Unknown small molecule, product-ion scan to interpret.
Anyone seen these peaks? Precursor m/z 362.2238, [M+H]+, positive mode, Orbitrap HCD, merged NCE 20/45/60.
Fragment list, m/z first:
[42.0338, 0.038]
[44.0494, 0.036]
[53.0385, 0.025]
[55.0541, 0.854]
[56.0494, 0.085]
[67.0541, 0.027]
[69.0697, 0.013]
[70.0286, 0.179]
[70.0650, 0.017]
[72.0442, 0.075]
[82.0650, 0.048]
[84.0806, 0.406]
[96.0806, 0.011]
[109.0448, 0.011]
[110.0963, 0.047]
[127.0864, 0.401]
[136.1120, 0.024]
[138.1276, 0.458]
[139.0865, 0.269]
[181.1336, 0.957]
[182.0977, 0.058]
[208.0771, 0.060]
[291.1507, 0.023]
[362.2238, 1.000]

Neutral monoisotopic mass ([M+H]+): 362.2238 - 1.0073 = 361.2165 Da
Formula: C20H28FN3O2, -0.1 ppm, RDBE 8 (one of 16 candidates at 5 ppm).
Can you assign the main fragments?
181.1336 C10H17N2O+, loss of C10H12FNO
139.0865 C7H11N2O+, loss of C13H18FNO
138.1276 C9H16N+, loss of C11H13FN2O2
127.0864 C6H11N2O+, loss of C14H18FNO
84.0806 C5H10N+, loss of C15H19FN2O2; tetrahydropyridinium (piperidine type)
72.0442 C3H6NO+, loss of C17H23FN2O
70.0286 C3H4NO+, loss of C17H25FN2O
56.0494 C3H6N+, loss of C17H23FN2O2
55.0541 C4H7+, loss of C16H22FN3O2
For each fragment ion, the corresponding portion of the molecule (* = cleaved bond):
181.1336 *C(=O)NC1CCN(CC2CC2)CC1
139.0865 *CN1CCC(NC(*)=O)CC1
138.1276 *C1CCN(CC2CC2)CC1
127.0864 *C(=O)NC1CCN(*)CC1
ID: O=C(NC1CCN(CC2CC2)CC1)N1CCOC(c2cccc(F)c2)C1  FORMULA: C20H28FN3O2
This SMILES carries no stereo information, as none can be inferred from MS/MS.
